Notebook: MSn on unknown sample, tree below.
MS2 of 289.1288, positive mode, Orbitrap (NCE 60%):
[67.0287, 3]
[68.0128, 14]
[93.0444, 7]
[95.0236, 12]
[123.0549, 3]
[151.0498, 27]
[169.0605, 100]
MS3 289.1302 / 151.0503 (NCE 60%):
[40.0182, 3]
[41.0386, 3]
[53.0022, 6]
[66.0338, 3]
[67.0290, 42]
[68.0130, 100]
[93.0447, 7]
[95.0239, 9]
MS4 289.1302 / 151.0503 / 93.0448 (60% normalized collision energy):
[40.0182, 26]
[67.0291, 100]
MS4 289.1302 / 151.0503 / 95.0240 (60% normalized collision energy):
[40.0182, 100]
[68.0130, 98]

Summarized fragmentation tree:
C14H17N4O3+, minus C7H10N2O gives C7H7N2O2+, minus C2H2O2 gives C5H5N2+
C14H17N4O3+, minus C7H10N2O gives C7H7N2O2+, minus C3H4O gives C4H3N2O+
1. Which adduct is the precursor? [M+H]+
2. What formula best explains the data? C14H16N4O3
3. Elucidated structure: COc1ncccc1N(C)C(=O)c1cc2n(n1)CCCO2
